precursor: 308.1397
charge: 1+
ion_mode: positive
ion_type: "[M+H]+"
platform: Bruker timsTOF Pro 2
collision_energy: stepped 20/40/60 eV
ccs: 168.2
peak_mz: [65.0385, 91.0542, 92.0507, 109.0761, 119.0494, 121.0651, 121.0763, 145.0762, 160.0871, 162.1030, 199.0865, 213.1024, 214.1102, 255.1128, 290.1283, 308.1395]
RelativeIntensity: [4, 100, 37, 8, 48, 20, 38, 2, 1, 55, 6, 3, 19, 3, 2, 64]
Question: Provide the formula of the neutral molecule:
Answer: C18H17N3O2
Question: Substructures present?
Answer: amide, nitrile, benzene ring, pyridine
Question: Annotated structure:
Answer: N#CCCN(Cc1ccccn1)C(=O)C1Cc2ccccc2O1
Question: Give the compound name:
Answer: N-(2-cyanoethyl)-N-[(pyridin-2-yl)methyl]-2,3-dihydro-1-benzofuran-2-carboxamide
